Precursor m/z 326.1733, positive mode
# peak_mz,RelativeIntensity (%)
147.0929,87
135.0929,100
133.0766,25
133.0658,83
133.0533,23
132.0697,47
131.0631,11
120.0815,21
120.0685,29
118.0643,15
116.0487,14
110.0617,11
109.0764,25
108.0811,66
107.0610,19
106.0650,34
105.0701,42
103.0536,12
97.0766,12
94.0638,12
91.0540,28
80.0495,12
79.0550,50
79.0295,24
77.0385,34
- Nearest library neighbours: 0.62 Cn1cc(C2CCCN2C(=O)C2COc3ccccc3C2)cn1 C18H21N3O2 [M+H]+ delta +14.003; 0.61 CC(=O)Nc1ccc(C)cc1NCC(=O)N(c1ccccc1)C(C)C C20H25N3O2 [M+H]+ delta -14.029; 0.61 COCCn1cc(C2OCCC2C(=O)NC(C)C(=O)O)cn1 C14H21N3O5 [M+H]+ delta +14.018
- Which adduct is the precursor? [M+H]+
- Neutral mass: 325.1651
- Which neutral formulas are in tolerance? C15H23F4NO2 (-1.4 ppm), C16H19N7O (+2.8 ppm), C15H29ClFNOS (+5.5 ppm), C13H23N7OS (-7.6 ppm); 32 CHNOPSFCl formulas within 10 ppm
- Suggest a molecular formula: C16H19N7O
- Fragment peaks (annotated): 147.0929 C9H11N2+, 135.0929 C8H11N2+, 132.0697 C8H8N2+
- SMILES: Cc1c(C2C(CNc3nccnc3C#N)CC(=O)N2C)cnn1C
- Instrument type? Bruker timsTOF Pro 2
- Which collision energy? 60 eV
- CCS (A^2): 176.7
